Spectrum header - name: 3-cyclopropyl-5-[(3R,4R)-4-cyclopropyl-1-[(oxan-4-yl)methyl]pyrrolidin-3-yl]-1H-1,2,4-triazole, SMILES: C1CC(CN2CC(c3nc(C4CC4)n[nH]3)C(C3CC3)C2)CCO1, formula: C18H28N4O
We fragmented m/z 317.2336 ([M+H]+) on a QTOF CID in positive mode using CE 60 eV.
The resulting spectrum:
BIG PEAKS: 160.0870 148.0873 136.0869 110.0706 79.0541 122.0708 123.0798 68.0496 190.1346 81.0447 81.0700
MID-SIZE PEAKS: 174.1019 94.0650 122.0977 120.0538 77.0391
